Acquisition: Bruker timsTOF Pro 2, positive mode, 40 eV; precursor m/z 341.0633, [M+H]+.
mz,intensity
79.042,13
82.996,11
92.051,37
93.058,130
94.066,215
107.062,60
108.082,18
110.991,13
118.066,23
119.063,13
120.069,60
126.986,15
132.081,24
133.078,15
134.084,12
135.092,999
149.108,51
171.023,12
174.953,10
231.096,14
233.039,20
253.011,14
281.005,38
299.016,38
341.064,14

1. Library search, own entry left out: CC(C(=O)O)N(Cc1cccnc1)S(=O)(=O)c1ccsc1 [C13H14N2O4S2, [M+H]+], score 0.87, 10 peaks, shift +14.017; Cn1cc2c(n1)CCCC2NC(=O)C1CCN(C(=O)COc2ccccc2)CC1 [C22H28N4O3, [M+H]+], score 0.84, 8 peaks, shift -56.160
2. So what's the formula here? C14H16N2O4S2
3. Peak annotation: 135.092 C8H11N2+; 94.066 C6H8N+; 93.058 C6H7N+
4. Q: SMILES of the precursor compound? CC(C)N(Cc1cccnc1)S(=O)(=O)c1csc(C(=O)O)c1
